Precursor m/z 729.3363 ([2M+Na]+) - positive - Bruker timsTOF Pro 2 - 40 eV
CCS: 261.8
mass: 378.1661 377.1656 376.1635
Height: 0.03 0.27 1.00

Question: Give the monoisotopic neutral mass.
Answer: 353.1739
Question: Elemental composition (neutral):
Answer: C20H23N3O3
Question: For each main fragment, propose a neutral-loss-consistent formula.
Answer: 376.1635 C20H23N3NaO3+
Question: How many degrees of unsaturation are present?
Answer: 11
